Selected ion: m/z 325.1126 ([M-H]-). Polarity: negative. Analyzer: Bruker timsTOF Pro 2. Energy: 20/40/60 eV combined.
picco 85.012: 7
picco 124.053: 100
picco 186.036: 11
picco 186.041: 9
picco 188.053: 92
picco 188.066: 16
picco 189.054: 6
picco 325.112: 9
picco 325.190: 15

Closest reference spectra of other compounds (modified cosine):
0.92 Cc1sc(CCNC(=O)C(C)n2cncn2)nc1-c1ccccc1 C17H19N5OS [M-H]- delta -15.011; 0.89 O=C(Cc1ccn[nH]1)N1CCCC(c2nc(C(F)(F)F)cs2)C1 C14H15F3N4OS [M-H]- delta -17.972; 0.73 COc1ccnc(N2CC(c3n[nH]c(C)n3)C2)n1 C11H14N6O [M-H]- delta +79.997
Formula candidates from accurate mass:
C17H18N4OS (-0.8 ppm), C14H16F2N4O3 (+2.5 ppm), C22H15FN2 (-6.3 ppm); 51 CHNOPSFCl formulas within 10 ppm
Empirical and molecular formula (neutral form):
C17H18N4OS
Compound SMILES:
Cc1sc(CCNC(=O)Cn2ccnc2)nc1-c1ccccc1
